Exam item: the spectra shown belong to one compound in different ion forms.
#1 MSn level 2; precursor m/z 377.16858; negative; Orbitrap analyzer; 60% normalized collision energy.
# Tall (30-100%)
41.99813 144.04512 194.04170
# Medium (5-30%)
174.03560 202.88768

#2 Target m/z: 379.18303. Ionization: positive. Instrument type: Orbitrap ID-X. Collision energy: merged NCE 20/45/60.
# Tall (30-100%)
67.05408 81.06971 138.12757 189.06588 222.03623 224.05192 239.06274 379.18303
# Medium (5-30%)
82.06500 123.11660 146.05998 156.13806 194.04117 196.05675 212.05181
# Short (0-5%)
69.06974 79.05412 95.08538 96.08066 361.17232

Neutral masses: 378.1759 from 377.16858 as [M-H]-; 378.1758 from 379.18303 as [M+H]+.
FORMULA	C20H24F2N2O3
FRAGMENTS	from the [M-H]- precursor, 174.03560 C10H5FNO-; 144.04512 C9H6NO-; 41.99813 CNO-
CLASS	Quinoline carboxamides
SMILES	CC(C)(O)C1CCC(NC(=O)c2cnc3cc(OC(F)F)ccc3c2)CC1
NAME	HPGDS inhibitor 2
